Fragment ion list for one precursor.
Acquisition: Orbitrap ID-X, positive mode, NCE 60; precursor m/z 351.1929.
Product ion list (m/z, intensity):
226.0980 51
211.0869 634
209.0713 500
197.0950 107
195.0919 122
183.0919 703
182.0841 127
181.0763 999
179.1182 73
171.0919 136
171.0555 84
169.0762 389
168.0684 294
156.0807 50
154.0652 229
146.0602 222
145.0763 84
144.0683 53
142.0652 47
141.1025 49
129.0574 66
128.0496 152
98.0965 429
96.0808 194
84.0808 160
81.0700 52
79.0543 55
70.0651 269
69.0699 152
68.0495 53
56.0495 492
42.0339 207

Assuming [M+H]+, subtracting the adduct gives 351.1929 - 1.0073 = 350.1856 Da for the neutral.
Accurate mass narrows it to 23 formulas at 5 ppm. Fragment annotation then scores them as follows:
C19H22N6O +0.3 ppm, 100%
C16H23FN6O2 -2.9 ppm, 68%
C17H27N4O2P -4.4 ppm, 68%
Given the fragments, C19H22N6O is the most plausible formula (+0.3 ppm; RDBE 12).
Reading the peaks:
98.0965 C6H12N+, loss of C13H11N5O
96.0808 C6H10N+, loss of C13H13N5O
84.0808 C5H10N+, loss of C14H13N5O
70.0651 C4H8N+, loss of C15H15N5O; pyrrolinium (proline/pyrrolidine immonium)
69.0699 C5H9+, loss of C14H14N6O
56.0495 C3H6N+, loss of C16H17N5O
42.0339 C2H4N+, loss of C17H19N5O
Cleaved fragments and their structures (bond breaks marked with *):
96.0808 *CC1(C)CCN(*)C1
56.0495 *C(*)(C)CN
Compound: Cc1c(C(=O)N2CCC(C)(CN)C2)nnn1-c1ccc2ncccc2c1; Formula: C19H22N6O
